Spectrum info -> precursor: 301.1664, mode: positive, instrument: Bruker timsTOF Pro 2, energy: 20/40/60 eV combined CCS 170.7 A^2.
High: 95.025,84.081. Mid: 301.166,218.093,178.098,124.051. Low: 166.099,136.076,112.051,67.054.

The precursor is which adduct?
[M+H]+
Which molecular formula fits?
C16H20N4O2
Write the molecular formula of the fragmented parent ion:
C16H21N4O2+
Major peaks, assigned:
178.098 C9H12N3O+, 124.051 C5H6N3O+, 95.025 C4H3N2O+, 84.081 C5H10N+
Class-specific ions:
84.081 = tetrahydropyridinium (piperidine type)
Count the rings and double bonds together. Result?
9
What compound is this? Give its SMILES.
COc1cccc(NC2CCN(C(=O)c3cc[nH]n3)CC2)c1
Which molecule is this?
N-(3-methoxyphenyl)-1-(1H-pyrazole-3-carbonyl)piperidin-4-amine
